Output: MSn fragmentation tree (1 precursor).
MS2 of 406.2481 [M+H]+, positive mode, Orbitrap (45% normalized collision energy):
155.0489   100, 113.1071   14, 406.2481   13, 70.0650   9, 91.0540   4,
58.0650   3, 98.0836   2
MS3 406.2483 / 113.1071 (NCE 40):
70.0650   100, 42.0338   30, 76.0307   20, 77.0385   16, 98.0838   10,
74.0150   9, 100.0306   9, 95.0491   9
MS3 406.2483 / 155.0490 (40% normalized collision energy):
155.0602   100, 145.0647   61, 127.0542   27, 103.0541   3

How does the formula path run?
C25H32N3O2+, minus C19H19NO2 gives C6H13N2+
C25H32N3O2+, minus C14H25N3O gives C11H7O+
formula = C25H31N3O2
name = 1-methyl-4-(4-{[1-(naphthalene-1-carbonyl)piperidin-4-yl]oxy}but-2-yn-1-yl)piperazine
smiles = CN1CCN(CC#CCOC2CCN(C(=O)c3cccc4ccccc34)CC2)CC1
